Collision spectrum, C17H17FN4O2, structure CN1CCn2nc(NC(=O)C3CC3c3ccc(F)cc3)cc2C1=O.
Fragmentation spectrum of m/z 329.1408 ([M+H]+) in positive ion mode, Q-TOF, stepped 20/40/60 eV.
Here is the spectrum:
109.045, 11 [C7H6F+] / 110.072, 18 [C5H8N3+] / 115.055, 21 [C9H7+] / 125.039, 5 [C10H5+] / 133.045, 13 [C9H6F+] / 135.061, 33 [C9H8F+] / 136.057, 9 [C8H7FN+] / 145.045, 28 [C10H6F+] / 163.056, 12 [C10H8FO+] / 165.078, 6 [C7H9N4O+] / 167.093, 35 [C7H11N4O+] / 193.072, 7 [C8H9N4O2+] / 233.102, 6 [C11H13N4O2+] / 254.109, 4 [C15H13FN3+] / 311.130, 19 [C17H16FN4O+] / 329.141, 100 [C17H18FN4O2+]
CCS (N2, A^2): 185.9
